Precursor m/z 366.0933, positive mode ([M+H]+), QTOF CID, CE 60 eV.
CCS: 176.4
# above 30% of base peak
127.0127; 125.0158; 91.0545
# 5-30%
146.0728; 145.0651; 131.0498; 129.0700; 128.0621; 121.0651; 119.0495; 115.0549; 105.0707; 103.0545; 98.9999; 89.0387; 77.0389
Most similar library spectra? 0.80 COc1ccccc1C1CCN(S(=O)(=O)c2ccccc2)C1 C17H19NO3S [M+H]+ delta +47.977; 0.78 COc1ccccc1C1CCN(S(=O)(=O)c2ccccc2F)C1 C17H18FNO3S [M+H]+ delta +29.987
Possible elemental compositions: C18H20ClNO3S (+2.1 ppm), C8H21ClFN7O2S2 (-2.9 ppm), C16H17ClFN5S (-4.7 ppm), C10H17Cl2N9O2 (-6.0 ppm); 122 CHNOPSFCl formulas within 10 ppm
Formula: C18H20ClNO3S
Label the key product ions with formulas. 131.0498 C9H7O+; 128.0621 C10H8+; 125.0158 C7H6Cl+; 121.0651 C8H9O+; 105.0707 C8H9+; 103.0545 C8H7+; 91.0545 C7H7+; 89.0387 C7H5+
Any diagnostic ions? 125.0158 = chlorobenzyl; 91.0545 = benzyl/tropylium
Please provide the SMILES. COc1ccccc1C1CCN(S(=O)(=O)c2cc(Cl)ccc2C)C1
